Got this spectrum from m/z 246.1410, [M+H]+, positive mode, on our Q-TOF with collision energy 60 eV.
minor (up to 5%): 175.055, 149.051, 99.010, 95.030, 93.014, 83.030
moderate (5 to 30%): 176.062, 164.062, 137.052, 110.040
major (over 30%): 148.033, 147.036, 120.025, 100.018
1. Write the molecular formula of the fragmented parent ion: C14H17FN3+
2. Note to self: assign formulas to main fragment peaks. 176.062 C9H7FN3+; 164.062 C8H7FN3+; 149.051 C8H6FN2+; 147.036 C8H4FN2+
3. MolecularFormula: C14H16FN3
4. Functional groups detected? aniline nitrogen, benzene ring, pyrimidine, aryl fluoride
5. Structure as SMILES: CCC(Nc1ncnc2ccc(F)cc12)C1CC1
6. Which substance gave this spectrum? N-(1-cyclopropylpropyl)-6-fluoroquinazolin-4-amine
